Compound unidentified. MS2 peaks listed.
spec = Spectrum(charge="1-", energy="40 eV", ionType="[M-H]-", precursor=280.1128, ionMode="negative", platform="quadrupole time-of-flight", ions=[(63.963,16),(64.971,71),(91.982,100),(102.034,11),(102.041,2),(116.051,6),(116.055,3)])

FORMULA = C13H19N3O2S
SMILES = CCCC(N)CNS(=O)(=O)Cc1cccc(C#N)c1
NAME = N-(2-aminopentyl)-1-(3-cyanophenyl)methanesulfonamide
